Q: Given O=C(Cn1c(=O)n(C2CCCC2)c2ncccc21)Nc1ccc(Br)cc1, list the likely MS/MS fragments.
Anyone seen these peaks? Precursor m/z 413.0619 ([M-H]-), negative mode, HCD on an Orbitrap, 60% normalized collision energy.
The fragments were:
# Intense, >30%
118.0404 [C6H4N3-] / 134.0353 [C6H4N3O-] / 202.0977 [C11H12N3O-]
# Moderate, 5-30%
78.9183 [Br-] / 169.9603 [C6H5BrN-] / 214.0977 [C12H12N3O-]
# Faint, <5%
93.0452 / 144.0561 [C8H6N3-] / 147.0431 [C7H5N3O-] / 186.1028 [C11H12N3-] / 188.1184 [C11H14N3-] / 216.1133 [C12H14N3O-]
